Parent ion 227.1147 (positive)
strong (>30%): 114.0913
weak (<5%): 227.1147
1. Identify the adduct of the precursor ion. [M+H]+
2. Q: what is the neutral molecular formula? C9H14N4O3
3. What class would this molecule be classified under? Azoles / Imidazoles
4. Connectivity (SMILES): O=[N+]([O-])c1cncn1CCN1CCOCC1
5. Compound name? Nimorazole
6. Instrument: Orbitrap ID-X
7. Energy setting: 15% (normalized)
